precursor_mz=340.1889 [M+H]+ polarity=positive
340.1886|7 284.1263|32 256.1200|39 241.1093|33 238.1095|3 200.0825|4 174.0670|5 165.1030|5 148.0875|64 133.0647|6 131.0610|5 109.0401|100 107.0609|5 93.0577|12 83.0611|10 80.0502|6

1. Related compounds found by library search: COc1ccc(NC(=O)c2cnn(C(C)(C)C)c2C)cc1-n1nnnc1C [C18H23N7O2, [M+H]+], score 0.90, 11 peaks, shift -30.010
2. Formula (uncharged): C17H21N7O
3. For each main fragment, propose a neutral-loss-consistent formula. 284.1263 C13H14N7O+, 148.0875 C8H10N3+, 109.0401 C5H5N2O+
4. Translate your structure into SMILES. Cc1nn(C(C)(C)C)cc1C(=O)Nc1cccc(-n2nnnc2C)c1
5. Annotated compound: 1-tert-butyl-3-methyl-N-[3-(5-methyl-1H-1,2,3,4-tetrazol-1-yl)phenyl]-1H-pyrazole-4-carboxamide
6. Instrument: Bruker timsTOF Pro 2
7. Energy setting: stepped 20/40/60 eV
8. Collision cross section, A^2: 181.2
